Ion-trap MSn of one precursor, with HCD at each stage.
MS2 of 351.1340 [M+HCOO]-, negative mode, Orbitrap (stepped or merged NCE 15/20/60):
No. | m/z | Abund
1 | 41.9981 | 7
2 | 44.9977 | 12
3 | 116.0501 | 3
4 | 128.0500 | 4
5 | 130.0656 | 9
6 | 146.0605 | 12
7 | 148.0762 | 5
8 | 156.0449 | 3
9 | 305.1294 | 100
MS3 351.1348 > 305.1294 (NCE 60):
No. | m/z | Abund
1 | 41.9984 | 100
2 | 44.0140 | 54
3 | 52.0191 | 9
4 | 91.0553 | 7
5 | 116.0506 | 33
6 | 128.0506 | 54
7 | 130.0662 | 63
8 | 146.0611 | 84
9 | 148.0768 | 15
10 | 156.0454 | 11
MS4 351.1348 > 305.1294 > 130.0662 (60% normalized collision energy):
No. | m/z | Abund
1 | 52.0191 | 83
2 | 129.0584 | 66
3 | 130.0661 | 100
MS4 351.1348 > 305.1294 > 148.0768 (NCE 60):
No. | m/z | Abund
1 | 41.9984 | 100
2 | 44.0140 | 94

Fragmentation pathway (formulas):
C20H19N2O4- -(CH2O2)-> C19H17N2O2- -(C10H9NO2)-> C9H8N-
C20H19N2O4- -(CH2O2)-> C19H17N2O2- -(C10H7NO)-> C9H10NO-
1. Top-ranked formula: C19H18N2O2
2. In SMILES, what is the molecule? c1cccc2[nH]cc(CC(=O)NC3c4ccccc4CC3O)c12
